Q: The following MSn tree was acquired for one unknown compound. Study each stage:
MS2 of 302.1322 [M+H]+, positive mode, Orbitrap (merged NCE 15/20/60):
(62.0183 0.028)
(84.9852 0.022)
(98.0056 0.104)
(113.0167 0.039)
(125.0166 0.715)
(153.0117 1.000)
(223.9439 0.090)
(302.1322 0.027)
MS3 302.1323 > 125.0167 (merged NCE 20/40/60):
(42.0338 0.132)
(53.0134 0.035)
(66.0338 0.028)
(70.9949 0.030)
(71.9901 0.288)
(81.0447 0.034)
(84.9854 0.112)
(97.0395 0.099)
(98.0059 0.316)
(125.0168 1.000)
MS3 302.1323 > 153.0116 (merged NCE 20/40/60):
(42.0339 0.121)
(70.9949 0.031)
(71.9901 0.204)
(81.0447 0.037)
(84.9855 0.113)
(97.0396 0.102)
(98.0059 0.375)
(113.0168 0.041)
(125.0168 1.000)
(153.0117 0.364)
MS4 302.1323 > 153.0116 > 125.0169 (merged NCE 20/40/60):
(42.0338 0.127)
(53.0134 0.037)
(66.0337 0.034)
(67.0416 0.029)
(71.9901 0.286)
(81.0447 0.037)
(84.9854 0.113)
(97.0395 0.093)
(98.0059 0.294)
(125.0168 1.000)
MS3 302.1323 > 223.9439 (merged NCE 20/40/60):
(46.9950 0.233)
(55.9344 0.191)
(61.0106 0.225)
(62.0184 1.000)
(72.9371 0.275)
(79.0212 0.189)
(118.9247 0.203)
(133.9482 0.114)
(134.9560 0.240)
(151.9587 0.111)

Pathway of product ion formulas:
C16H20N3OS+ -(C11H15NO)-> C5H5N2S+
C16H20N3OS+ -(C10H15N)-> C6H5N2OS+ -(CO)-> C5H5N2S+
Question: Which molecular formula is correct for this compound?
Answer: C16H19N3OS
Question: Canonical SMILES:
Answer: CCC(C)c1ccc(NC(=O)CSc2ncccn2)cc1
